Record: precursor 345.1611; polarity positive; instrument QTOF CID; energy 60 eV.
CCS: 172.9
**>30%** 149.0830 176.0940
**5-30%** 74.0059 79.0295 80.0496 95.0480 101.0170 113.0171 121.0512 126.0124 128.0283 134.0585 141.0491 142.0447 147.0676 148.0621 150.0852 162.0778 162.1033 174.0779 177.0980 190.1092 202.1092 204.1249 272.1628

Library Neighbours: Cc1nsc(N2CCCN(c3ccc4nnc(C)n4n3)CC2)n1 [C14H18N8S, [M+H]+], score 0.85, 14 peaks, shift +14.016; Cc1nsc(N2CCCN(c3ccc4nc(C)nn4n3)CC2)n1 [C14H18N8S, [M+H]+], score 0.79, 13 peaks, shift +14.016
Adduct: [M+H]+
Neutral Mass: 344.1532
Formula: C15H20N8S
Fragments: 176.0940 C8H10N5+; 149.0830 C7H9N4+; 113.0171 C4H5N2S+
Rdbe: 10
Smiles: n1sc(N2CCCN(c3ccc4nnc(CC)n4n3)CC2)nc1C
